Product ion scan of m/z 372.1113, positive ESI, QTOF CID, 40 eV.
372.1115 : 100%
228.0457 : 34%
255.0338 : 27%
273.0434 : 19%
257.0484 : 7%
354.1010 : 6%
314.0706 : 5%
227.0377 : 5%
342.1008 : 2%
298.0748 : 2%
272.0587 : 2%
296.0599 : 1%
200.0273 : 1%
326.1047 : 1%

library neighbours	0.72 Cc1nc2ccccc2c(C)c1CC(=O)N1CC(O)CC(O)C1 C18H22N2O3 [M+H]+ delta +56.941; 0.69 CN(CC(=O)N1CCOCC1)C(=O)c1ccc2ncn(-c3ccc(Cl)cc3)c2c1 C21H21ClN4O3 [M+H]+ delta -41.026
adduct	[M+H]+
formula	C19H18ClN3O3
fragments	354.1010 C19H17ClN3O2+; 314.0706 C16H13ClN3O2+; 257.0484 C14H10ClN2O+; 255.0338 C14H8ClN2O+; 227.0377 C13H8ClN2+
rdbe	12
groups	amide; alcohol; benzene ring; pyrrolidine; imidazole; aryl chloride
smiles	OC1CC(CO)N(C(=O)c2ccc3ncn(-c4ccc(Cl)cc4)c3c2)C1
name	(3R,5S)-1-[1-(4-chlorophenyl)-1H-1,3-benzodiazole-6-carbonyl]-5-(hydroxymethyl)pyrrolidin-3-ol
